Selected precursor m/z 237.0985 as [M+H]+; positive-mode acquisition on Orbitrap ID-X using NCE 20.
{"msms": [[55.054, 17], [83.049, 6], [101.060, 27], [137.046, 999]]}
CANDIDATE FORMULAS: C10H12N4O3 (+1.2 ppm), C8H14F2N4S (+2.1 ppm), C10H20O2S2 (+3.2 ppm), C7H13FN4O4 (-3.6 ppm)
FORMULA: C10H12N4O3
FRAGMENTS: 137.046 C5H5N4O+
CLASS: Nucleosides, nucleotides, and analogues > Purine nucleosides > Purine 2,3-dideoxyribonucleosides
NAME: didanosine
SMILES: O=c1nc[nH]c2c1ncn2C1CCC(CO)O1
